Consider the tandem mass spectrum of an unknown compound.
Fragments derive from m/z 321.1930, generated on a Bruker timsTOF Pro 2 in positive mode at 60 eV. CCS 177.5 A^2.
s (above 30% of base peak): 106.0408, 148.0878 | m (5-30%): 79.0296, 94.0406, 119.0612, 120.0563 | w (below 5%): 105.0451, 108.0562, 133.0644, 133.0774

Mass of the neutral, [M+H]+ basis: 321.1930 - 1.0073 = 320.1857 Da
Filtering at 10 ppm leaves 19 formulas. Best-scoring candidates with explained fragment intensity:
C16H24N4O3 +2.8 ppm, 100%
C14H21FN8 -5.0 ppm, 100%
C21H24N2O -9.8 ppm, 100%
While C16H24N4O3 and C14H21FN8 explain an equal share of the peaks, the assignment goes to C16H24N4O3 (+2.8 ppm, RDBE 7).
Here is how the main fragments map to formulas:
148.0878 C8H10N3+, loss of C8H15NO3
120.0563 C6H6N3+, loss of C10H19NO3
119.0612 C7H7N2+, loss of C9H18N2O3
108.0562 C5H6N3+, loss of C11H19NO3
106.0408 C5H4N3+, loss of C11H21NO3
94.0406 C4H4N3+, loss of C12H21NO3
79.0296 C4H3N2+, loss of C12H22N2O3
Matched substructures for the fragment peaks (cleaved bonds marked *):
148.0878 *c1ccnc(N2CCCC2)n1
79.0296 *c1ccnc(*)n1
The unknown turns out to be 4-[(2S,4R)-4-methoxy-2-(methoxymethyl)pyrrolidine-1-carbonyl]-2-(pyrrolidin-1-yl)pyrimidine; its formula is C16H24N4O3 and its SMILES is COCC1CC(OC)CN1C(=O)c1ccnc(N2CCCC2)n1.
